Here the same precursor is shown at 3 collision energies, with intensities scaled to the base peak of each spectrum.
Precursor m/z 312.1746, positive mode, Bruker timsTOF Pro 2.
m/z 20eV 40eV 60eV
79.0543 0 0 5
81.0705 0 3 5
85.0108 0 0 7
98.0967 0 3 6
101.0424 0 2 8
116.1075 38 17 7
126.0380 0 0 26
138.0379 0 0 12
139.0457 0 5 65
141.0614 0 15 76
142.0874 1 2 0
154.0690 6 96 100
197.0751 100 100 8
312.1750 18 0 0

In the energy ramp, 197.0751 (C9H13N2OS+) starts as the base peak and 154.0690 (C8H12NS+) ends as it.
1. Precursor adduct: [M+H]+
2. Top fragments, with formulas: 197.0751 C9H13N2OS+, 154.0690 C8H12NS+, 141.0614 C7H11NS+, 139.0457 C7H9NS+, 138.0379 C7H8NS+, 126.0380 C6H8NS+, 116.1075 C6H14NO+
3. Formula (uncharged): C15H25N3O2S
4. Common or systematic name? N-[2-(4-ethyl-5-methyl-1,3-thiazol-2-yl)ethyl]-2-(hydroxymethyl)-3-methylpyrrolidine-1-carboxamide
5. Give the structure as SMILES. CCc1nc(CCNC(=O)N2CCC(C)C2CO)sc1C
